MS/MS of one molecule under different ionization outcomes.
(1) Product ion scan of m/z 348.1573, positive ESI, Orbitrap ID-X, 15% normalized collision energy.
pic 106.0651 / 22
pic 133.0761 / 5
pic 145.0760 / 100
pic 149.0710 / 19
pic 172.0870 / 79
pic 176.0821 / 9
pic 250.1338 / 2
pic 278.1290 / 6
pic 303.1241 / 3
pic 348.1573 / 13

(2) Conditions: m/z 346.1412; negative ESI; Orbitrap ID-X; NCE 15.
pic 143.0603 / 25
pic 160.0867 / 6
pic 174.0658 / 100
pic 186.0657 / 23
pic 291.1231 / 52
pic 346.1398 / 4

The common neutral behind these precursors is 347.1500 from 348.1573 as [M+H]+, 347.1485 from 346.1412 as [M-H]-.
- Chemical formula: C18H17N7O
- Assign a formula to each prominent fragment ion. from the [M+H]+ precursor, 278.1290 C17H16N3O+; 172.0870 C10H10N3+; 145.0760 C9H9N2+; 133.0761 C8H9N2+; 106.0651 C7H8N+
- Identify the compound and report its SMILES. C(CNC(=O)C(c1ccccc1)n1cnnn1)c1nc2ccccc2[nH]1
